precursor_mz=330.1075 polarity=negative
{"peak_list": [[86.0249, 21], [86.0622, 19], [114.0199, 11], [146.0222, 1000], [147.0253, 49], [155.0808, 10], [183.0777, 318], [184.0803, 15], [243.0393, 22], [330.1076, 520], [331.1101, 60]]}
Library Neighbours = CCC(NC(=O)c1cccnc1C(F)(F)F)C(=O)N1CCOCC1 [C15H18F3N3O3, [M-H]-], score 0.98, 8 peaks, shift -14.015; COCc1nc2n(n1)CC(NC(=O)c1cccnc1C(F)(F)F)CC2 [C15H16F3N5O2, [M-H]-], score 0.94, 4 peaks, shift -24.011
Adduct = [M-H]-
Candidate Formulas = C14H16F3N3O3 (+1.2 ppm), C10H26N3O3PS2 (-1.6 ppm), C10H15F2N9S (+2.6 ppm), C18H19FNO2P (+3.1 ppm), C12H24ClFNO4P (+9.7 ppm); 57 CHNOPSFCl formulas within 10 ppm
Formula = C14H16F3N3O3
Fragments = 183.0777 C8H11N2O3-; 146.0222 C6H3F3N-
Smiles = O=C(C(C)NC(=O)c1ccncc1C(F)(F)F)N1CCOCC1
Instrument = Bruker timsTOF Pro 2
Collision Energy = 20 eV
Ccs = 167.4
